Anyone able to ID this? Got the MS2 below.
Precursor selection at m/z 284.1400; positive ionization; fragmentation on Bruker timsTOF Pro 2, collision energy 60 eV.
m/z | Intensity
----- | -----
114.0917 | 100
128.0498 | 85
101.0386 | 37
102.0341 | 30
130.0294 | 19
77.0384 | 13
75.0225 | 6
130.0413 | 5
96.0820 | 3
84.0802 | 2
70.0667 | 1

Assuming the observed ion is [M+H]+, M is 284.1400 - 1.0073 = 283.1327 Da.
Only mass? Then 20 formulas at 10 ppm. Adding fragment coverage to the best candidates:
C13H18FN3O3 -1.8 ppm, 61%
C7H19FN7O2P +1.9 ppm, 82%
C16H17N3O2 +2.3 ppm, 96%
C14H22NO3P -3.6 ppm, 61%
C9H14FN9O +7.7 ppm, 96%
Parsimony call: C16H17N3O2 (+2.3 ppm, RDBE 10) beats C9H14FN9O, which covers the fragments equally but needs more heteroatom kinds.
Assigned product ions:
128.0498 C9H6N+, loss of C7H12N2O2
114.0917 C6H12NO+, loss of C10H6N2O
102.0341 C7H4N+, loss of C9H14N2O2
77.0384 C6H5+, loss of C10H13N3O2; phenyl
75.0225 C6H3+, loss of C10H15N3O2
Q: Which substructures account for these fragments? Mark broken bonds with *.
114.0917 *CN1CCOCC1C
102.0341 *c1ccc(C#N)cc1
77.0384 *c1ccc(*)cc1
75.0225 *c1ccc(*)cc1
The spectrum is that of 4-(2-{[(3R)-3-methylmorpholin-4-yl]methyl}-1,3-oxazol-5-yl)benzonitrile, C16H17N3O2, SMILES CC1COCCN1Cc1ncc(-c2ccc(C#N)cc2)o1.
